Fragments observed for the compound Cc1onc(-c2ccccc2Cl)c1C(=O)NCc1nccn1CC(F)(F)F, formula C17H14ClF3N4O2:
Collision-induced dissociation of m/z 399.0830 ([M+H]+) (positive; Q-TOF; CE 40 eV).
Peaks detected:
150.011,69
163.049,341
178.007,1000
